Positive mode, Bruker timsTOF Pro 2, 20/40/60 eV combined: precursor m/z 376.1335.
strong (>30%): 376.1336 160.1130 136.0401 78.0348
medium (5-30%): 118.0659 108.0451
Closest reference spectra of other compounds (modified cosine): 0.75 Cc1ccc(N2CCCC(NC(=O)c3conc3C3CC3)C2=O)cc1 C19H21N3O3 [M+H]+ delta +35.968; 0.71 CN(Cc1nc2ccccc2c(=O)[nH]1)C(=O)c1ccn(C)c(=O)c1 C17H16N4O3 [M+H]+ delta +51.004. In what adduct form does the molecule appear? [M+H]+. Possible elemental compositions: C18H21N3O4S (+2.5 ppm), C15H20ClF2N5O2 (-3.0 ppm), C12H23F2N3O6S (-3.6 ppm); 99 CHNOPSFCl formulas within 10 ppm. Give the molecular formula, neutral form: C18H21N3O4S. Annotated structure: COc1cccnc1C(=O)NCc1ccc(S(=O)(=O)N2CCCC2)cc1.
